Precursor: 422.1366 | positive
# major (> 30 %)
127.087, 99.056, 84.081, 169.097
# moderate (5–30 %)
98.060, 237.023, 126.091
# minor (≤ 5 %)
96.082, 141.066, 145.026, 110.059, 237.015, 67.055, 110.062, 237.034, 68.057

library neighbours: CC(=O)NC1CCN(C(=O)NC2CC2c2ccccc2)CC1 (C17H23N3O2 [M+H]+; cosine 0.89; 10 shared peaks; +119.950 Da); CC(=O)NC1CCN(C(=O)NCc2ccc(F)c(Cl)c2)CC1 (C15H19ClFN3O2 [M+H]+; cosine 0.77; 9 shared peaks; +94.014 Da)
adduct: [M+H]+
candidate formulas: C23H15N7O2 (+1.4 ppm), C17H22F3N3O4S (+2.4 ppm), C11H23Cl2F2N9O2 (-6.3 ppm), C25H24FNS2 (-9.7 ppm); 186 CHNOPSFCl formulas within 10 ppm
formula: C17H22F3N3O4S
smiles: CC(=O)NC1CCN(C(=O)NCc2cc(C(F)(F)F)cc(S(C)(=O)=O)c2)CC1
instrument: Bruker timsTOF Pro 2
collision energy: 60 eV
ccs: 218.6
